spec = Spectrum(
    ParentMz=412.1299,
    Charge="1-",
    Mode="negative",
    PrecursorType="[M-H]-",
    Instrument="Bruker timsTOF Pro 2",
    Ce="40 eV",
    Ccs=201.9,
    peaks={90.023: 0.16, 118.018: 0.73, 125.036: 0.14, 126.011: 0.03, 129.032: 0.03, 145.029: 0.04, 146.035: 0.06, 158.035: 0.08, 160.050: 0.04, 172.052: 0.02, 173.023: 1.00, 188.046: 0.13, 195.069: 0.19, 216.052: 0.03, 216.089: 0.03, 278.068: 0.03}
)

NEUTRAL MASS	413.1367
PRECURSOR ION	C19H19ClN7O2-
FORMULA	C19H20ClN7O2
RDBE	13
SMILES	c1(C(=O)NCC(=O)N2CCN(c3ccc(Cl)cc3)CC2)cnc2c(c1)nnn2C
